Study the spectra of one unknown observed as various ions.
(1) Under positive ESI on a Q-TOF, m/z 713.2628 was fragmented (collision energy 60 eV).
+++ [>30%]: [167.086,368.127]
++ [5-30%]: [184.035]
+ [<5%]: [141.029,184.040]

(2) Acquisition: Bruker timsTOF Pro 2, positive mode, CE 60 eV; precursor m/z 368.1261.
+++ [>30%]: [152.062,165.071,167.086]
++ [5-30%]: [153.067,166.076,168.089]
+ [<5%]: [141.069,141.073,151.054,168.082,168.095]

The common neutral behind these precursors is 345.1368 from 713.2628 as [2M+Na]+, 345.1369 from 368.1261 as [M+Na]+.
Which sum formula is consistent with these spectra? C22H19NO3. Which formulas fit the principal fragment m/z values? from the [2M+Na]+ precursor, 368.127 C22H19NNaO3+, 184.035 C9H7NNaO2+, 167.086 C13H11+. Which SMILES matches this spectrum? O=C(OCc1ccc(-c2ccccc2)cc1)c1cc2c([nH]c1=O)CCC2.
